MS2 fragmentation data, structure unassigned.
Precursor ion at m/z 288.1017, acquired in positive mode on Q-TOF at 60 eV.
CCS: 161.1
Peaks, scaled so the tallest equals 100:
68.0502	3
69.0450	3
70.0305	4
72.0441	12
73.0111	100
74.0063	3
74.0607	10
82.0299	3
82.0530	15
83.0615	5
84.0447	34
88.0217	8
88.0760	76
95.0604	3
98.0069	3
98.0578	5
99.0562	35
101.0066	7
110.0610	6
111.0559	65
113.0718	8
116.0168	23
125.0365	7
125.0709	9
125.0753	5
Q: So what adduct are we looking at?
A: [M+H]+
Q: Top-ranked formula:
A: C11H17N3O4S
Q: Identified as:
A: 2-({[methoxy(methyl)carbamoyl]methyl}sulfanyl)-N-(5-methyl-1,2-oxazol-3-yl)propanamide
Q: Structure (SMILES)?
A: S(CC(=O)N(C)OC)C(C)C(=O)Nc1cc(C)on1
